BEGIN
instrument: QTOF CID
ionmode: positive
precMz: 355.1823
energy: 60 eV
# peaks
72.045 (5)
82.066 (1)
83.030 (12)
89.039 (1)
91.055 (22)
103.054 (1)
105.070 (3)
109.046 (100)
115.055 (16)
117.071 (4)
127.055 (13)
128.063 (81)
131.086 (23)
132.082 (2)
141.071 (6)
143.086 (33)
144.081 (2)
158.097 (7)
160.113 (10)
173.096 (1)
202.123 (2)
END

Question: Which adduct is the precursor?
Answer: [M+H]+
Question: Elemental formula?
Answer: C21H23FN2O2
Question: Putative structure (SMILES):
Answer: CC(=O)N1CCC(C(=O)NCc2ccc(F)cc2)(c2ccccc2)CC1
